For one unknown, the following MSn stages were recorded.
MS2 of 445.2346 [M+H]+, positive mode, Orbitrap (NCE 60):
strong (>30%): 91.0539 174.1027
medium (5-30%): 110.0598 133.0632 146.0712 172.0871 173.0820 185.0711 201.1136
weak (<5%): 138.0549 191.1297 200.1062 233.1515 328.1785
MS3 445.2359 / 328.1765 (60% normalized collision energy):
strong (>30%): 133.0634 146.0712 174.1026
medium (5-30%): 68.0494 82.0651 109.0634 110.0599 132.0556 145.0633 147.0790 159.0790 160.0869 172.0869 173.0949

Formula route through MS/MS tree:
C25H29N6O2+, minus C8H7N gives C17H22N5O2+
formula	C25H28N6O2
class	Piperidines
smiles	C1N(C(=O)Cc2c(C)noc2C)CCCC12Nc1cccnc1N=C2NCc1ccccc1
